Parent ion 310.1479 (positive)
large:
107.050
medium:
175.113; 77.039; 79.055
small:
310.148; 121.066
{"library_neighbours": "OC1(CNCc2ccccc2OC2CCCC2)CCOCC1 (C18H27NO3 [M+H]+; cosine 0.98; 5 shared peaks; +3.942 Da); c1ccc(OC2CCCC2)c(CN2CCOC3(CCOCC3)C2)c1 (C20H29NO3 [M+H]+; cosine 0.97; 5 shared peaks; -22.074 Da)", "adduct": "[M+H]+", "candidate_formulas": "C16H23NO3S (+2.5 ppm), C8H19F4N5O3 (-5.8 ppm), C13H21F2NO5 (+6.0 ppm), C11H21F2N5OS (-9.3 ppm); 25 CHNOPSFCl formulas within 10 ppm", "formula": "C16H23NO3S", "fragments": "175.113 C12H15O+, 107.050 C7H7O+, 79.055 C6H7+, 77.039 C6H5+", "smiles": "O=S1(=O)CCN(Cc2ccccc2OC2CCCC2)CC1", "instrument": "Bruker timsTOF Pro 2", "collision_energy": "20/40/60 eV combined", "ccs": "170.7"}
